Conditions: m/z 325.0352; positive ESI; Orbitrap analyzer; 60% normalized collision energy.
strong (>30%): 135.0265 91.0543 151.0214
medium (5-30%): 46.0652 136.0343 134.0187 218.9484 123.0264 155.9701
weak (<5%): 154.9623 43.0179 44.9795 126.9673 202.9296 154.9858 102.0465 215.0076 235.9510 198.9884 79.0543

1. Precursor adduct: [M+H]+
2. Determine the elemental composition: C10H16N2O4S3
3. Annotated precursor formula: C10H17N2O4S3+
4. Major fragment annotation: 136.0343 C8H8S+; 135.0265 C8H7S+; 46.0652 C2H8N+
5. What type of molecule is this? Thiophenes / 2,3,5-trisubstituted thiophenes
6. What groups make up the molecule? sulfone; secondary amine; sulfonamide; thiophene
7. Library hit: dorzolamide
8. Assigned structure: CCNC1CC(C)S(=O)(=O)c2sc(S(N)(=O)=O)cc21
